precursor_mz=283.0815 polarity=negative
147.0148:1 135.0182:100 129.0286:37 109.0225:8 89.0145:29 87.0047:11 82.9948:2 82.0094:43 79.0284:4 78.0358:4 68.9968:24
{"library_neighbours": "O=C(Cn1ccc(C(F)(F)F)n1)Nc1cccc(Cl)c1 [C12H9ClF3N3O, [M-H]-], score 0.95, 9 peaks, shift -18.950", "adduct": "[M-H]-", "neutral_mass": "284.0885", "formula": "C12H11F3N4O", "fragments": "135.0182 C4H2F3N2-, 89.0145 C5HN2-, 68.9968 CF3-", "smiles": "O=C(Cn1ccc(C(F)(F)F)n1)NCc1cccnc1", "instrument": "Bruker timsTOF Pro 2", "collision_energy": "60 eV", "ccs": "161.6"}
